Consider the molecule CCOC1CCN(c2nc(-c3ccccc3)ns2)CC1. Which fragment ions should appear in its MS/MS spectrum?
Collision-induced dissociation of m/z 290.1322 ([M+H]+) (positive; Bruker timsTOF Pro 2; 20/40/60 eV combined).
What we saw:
Big peaks (>30%) at m/z 244.091 [C13H14N3S+] 290.134 [C15H20N3OS+].
Mid-size peaks (5-30%) at m/z 104.050 136.022 163.033 [C8H7N2S+] 190.044 [C9H8N3S+].
Small peaks (<5%) at m/z 109.077 114.038.
